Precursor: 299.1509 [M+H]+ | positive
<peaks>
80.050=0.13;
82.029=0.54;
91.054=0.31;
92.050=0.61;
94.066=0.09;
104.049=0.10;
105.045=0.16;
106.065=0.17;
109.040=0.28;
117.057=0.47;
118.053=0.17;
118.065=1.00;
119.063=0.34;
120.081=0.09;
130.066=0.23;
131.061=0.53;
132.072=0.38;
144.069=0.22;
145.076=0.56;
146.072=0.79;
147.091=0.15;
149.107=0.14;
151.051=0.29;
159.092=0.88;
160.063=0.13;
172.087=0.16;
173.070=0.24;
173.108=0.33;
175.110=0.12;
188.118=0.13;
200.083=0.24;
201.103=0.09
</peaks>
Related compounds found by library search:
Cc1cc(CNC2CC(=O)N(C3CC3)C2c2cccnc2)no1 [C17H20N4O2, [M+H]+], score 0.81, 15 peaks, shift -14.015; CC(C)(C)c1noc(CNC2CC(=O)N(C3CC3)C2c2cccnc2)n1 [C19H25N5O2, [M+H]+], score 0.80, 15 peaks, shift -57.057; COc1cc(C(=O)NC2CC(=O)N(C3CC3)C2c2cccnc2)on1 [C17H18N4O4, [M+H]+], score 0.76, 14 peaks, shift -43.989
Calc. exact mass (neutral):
298.1430
Formula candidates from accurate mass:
C13H19FN4O3 (-1.7 ppm), C16H18N4O2 (+2.2 ppm), C8H22N6O4S (+4.4 ppm), C12H26O6S (-4.6 ppm), C11H19ClN8 (+5.0 ppm); 28 CHNOPSFCl formulas within 10 ppm
What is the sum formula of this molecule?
C16H18N4O2
Sum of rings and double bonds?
10
Q: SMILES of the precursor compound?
O=C1CC(NCc2ccon2)C(c2cccnc2)N1C1CC1
Instrument:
Bruker timsTOF Pro 2
Energy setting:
40 eV
CCS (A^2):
170.9
